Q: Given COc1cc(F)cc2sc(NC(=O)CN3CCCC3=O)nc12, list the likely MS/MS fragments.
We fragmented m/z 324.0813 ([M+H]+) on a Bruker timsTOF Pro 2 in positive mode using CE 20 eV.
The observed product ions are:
m/z=98.060; intensity=95
m/z=126.055; intensity=100
m/z=199.034; intensity=90
m/z=306.071; intensity=3
m/z=324.082; intensity=29
